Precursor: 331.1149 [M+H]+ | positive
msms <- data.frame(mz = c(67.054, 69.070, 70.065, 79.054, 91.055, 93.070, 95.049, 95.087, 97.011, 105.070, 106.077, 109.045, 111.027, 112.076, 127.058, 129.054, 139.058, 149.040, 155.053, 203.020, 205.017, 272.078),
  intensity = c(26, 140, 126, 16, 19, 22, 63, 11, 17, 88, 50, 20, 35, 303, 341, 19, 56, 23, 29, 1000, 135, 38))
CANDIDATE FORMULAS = C14H22N2O3S2 (+1.3 ppm), C9H17F3N6O2S (-2.9 ppm), C18H18O6 (-8.2 ppm); 71 CHNOPSFCl formulas within 10 ppm
FORMULA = C14H22N2O3S2
FRAGMENTS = 272.078 C12H18NO2S2+; 203.020 C8H11O2S2+; 139.058 C8H11S+; 127.058 C7H11S+; 112.076 C6H10NO+; 95.049 C6H7O+; 70.065 C4H8N+; 69.070 C5H9+
SMILES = CC(C)(C)c1ccc(S(=O)(=O)NC2(CC(N)=O)CCC2)s1
INSTRUMENT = Bruker timsTOF Pro 2
COLLISION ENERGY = 40 eV
CCS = 177.5
